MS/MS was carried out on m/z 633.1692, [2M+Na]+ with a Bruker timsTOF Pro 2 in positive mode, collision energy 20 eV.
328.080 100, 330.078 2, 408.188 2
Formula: C13H17F2NO3S
